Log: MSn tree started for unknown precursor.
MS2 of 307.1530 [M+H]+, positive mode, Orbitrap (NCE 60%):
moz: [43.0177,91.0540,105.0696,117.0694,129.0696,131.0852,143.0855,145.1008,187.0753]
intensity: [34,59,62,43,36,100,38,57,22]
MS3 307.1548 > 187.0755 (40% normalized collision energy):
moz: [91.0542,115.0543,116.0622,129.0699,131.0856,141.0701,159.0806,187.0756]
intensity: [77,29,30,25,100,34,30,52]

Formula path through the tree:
C17H23O5+ -(C5H12O3)-> C12H11O2+
Q: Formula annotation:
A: C17H22O5
Q: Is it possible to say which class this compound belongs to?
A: Lipids and lipid-like molecules > Prenol lipids > Terpene lactones
Q: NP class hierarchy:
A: Terpenoids / Sesquiterpenoids / Eudesmane sesquiterpenoids
Q: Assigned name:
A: (9a-hydroxy-3,8a-dimethyl-5-methylidene-2-oxo-4,4a,6,7,8,9-hexahydrobenzo[f][1]benzofuran-8-yl) acetate
Q: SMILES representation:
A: C=C1CCC(OC(C)=O)C2(C)CC3(O)OC(=O)C(C)=C3CC12
Q: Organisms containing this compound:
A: Smyrnium olusatrum, Smyrnium perfoliatum
